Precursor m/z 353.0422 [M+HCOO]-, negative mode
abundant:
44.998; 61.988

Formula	C11H11F3N2O3S
Smiles	O=C(c1cccnc1C(F)(F)F)N1CCS(=O)(=O)CC1
Instrument	Orbitrap ID-X
Collision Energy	NCE 60
